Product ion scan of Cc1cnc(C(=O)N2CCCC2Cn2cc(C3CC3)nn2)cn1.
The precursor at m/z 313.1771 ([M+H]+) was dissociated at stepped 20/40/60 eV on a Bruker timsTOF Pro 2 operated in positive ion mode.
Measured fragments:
66.0344(0.02), 93.0452(0.35), 121.0401(0.09), 204.1137(1.00)
